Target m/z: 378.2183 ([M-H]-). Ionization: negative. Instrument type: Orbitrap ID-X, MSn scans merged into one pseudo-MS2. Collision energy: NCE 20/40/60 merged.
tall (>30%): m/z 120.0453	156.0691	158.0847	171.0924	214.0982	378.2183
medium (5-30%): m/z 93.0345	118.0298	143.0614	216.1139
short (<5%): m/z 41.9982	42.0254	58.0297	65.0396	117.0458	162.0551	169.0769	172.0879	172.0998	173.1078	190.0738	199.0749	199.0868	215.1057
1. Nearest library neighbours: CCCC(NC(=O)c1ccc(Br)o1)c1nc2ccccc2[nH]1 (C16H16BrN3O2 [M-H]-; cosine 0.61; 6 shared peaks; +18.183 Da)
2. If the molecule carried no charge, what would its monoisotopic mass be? 379.2260
3. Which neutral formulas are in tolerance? C15H30F5N3O2 (-0.6 ppm), C23H29N3O2 (-1.1 ppm), C18H29F4N3O (+2.4 ppm); 17 CHNOPSFCl formulas within 5 ppm
4. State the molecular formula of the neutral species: C23H29N3O2
5. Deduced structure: CCCCOc1ccc(CNC(=O)CCc2ccc3nc(CC)[nH]c3c2)cc1
6. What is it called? N-[(4-BUTOXYPHENYL)METHYL]-3-(2-ETHYL-1H-1,3-BENZODIAZOL-5-YL)PROPANAMIDE
